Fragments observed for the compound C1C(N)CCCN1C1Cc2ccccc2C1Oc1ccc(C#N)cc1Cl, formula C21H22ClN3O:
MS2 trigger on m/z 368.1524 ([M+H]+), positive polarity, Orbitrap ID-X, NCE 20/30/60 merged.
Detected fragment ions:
strong (>30%): 57.0571 84.0805 116.0618 198.1277 351.1262 368.1531
medium (5-30%): 100.0992
